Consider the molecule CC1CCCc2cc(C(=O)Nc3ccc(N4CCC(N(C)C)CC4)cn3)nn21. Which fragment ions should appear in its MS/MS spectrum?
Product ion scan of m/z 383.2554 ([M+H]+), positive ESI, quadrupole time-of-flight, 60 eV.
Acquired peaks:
163.0868 100
91.0548 7
133.0768 7
77.0396 5
159.0923 5
79.0547 4
79.0186 4
131.0610 3
117.0576 3
78.0345 3
118.0662 2
CCS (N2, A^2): 206.8
